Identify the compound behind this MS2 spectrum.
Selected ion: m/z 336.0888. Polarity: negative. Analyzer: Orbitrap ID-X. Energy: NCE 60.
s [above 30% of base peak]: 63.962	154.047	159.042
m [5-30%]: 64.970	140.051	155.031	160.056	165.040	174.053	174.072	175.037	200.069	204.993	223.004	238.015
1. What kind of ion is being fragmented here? [M-H]-
2. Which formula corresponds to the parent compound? C14H18F3NO3S
3. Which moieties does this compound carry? sulfonamide; benzene ring; trifluoromethyl
4. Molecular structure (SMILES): O=S(=O)(NC1CCCOCC1)c1ccc(C(F)(F)F)cc1C
